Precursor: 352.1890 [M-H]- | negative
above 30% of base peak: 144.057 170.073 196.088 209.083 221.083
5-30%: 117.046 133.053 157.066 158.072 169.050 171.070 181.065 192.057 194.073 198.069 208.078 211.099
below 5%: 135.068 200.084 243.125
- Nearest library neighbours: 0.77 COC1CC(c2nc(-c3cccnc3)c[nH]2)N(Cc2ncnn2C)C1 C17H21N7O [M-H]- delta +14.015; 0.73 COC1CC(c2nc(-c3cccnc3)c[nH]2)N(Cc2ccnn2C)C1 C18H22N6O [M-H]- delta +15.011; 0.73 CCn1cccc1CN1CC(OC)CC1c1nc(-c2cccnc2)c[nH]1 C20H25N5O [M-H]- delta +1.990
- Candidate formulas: C18H23N7O (-0.4 ppm), C17H27N3O5 (+3.4 ppm), C14H31N3O5S (-6.1 ppm), C16H30F2NO3P (+8.9 ppm); 34 CHNOPSFCl formulas within 10 ppm
- Which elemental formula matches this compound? C18H23N7O
- Formula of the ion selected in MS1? C18H22N7O-
- Write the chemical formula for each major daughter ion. 169.050 C9H5N4-; 158.072 C9H8N3-; 117.046 C7H5N2-
- Annotated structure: CCn1ncnc1CN1CC(OC)CC1c1nc(-c2cccnc2)c[nH]1
- MS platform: Bruker timsTOF Pro 2
- Collision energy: 60 eV
- CCS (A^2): 195.9
